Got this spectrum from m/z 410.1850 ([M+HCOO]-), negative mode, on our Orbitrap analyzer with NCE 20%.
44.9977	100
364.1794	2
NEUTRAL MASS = 365.1870
CANDIDATE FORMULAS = C18H28N3O3P (-0.1 ppm), C19H28ClN3O2 (-0.6 ppm), C12H25ClFN9O (+3.7 ppm); 22 CHNOPSFCl formulas within 5 ppm
FORMULA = C19H28ClN3O2
SMILES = CC(C)(O)CN1CCN(C(=O)NC2CC(c3ccc(Cl)cc3)C2)CC1
